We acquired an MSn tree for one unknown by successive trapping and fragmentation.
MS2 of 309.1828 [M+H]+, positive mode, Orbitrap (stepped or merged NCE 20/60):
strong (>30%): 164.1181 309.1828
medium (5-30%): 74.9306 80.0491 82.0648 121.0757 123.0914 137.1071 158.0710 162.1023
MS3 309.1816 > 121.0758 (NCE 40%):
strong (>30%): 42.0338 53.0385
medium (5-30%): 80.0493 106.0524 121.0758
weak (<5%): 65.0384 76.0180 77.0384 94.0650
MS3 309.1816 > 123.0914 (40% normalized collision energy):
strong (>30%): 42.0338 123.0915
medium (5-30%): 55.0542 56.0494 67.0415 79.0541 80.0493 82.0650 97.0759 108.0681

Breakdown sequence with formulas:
C17H21N6+ -(C10H12N4)-> C7H9N2+
C17H21N6+ -(C10H10N4)-> C7H11N2+
FORMULA	C17H20N6
NAME	3-[4-(2,5,6-trimethylpyrimidin-4-yl)piperazin-1-yl]pyridine-4-carbonitrile
SMILES	Cc1nc(C)c(C)c(N2CCN(c3cnccc3C#N)CC2)n1
